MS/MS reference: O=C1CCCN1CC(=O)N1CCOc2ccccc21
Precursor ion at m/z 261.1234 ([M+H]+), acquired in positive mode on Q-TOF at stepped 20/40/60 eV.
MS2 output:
Peak m/z, RelativeIntensity, Ion
70.0655, 0.06, C4H8N+
98.0602, 1.00, C5H8NO+
126.0560, 0.39, C6H8NO2+
135.0421, 0.04, 
